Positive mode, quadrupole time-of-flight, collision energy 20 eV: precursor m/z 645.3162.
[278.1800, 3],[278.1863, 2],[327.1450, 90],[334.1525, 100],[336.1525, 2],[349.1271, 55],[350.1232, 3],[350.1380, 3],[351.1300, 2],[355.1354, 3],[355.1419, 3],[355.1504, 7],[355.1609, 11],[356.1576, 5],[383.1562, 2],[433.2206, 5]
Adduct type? [2M+Na]+. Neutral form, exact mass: 311.1634. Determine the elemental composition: C18H21N3O2. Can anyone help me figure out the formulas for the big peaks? 334.1525 C18H21N3NaO2+.
